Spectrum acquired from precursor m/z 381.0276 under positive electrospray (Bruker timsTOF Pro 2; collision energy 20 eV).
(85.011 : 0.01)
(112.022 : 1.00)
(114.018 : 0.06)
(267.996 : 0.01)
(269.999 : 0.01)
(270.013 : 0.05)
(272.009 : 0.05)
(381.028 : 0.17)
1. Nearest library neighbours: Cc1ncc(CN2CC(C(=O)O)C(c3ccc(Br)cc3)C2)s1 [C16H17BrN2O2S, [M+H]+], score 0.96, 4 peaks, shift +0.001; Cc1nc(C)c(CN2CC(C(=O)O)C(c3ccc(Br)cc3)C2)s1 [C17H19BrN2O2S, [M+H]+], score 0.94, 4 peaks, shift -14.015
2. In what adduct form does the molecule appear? [M+H]+
3. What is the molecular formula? C16H17BrN2O2S
4. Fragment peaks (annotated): 270.013 C11H13BrNO2+, 112.022 C5H6NS+
5. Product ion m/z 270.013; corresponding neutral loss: C5H5NS
6. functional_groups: carboxylic acid, tertiary amine, benzene ring, pyrrolidine, thiazole, aryl bromide
7. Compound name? (3S,4R)-4-(4-bromophenyl)-1-[(4-methyl-1,3-thiazol-5-yl)methyl]pyrrolidine-3-carboxylic acid
8. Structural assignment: C1C(c2ccc(Br)cc2)C(C(=O)O)CN1Cc1scnc1C
